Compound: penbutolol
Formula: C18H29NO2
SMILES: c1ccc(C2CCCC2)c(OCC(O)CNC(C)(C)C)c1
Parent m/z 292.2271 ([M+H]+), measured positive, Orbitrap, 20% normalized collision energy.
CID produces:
mz,intensity
57.070,25
74.060,51
133.065,32
168.102,44
201.127,55
236.164,999
292.227,597
